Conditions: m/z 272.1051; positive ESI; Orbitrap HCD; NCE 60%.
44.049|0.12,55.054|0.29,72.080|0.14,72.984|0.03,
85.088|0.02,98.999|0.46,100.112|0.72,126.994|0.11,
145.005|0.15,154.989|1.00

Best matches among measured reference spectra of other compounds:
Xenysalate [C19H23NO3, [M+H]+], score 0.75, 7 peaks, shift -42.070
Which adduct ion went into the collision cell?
[M+H]+
MolecularFormula:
C13H18ClNO3
Report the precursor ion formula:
C13H19ClNO3+
Annotated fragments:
154.989 C7H4ClO2+, 100.112 C6H14N+, 98.999 C5H4Cl+
Putative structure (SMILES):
CCN(CC(C)(C)O)C(=O)c1cc(Cl)ccc1O
